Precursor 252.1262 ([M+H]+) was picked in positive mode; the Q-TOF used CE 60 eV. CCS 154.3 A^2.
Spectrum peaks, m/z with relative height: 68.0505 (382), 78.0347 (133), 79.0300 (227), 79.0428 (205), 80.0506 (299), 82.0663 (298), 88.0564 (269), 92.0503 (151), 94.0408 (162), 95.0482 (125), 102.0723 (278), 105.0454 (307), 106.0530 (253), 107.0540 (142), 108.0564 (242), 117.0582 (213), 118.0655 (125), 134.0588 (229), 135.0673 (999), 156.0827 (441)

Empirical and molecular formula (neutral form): C11H14FN5O
Identify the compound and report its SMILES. c1(C)nnc2ccc(N3CC(F)CC3CO)nn12
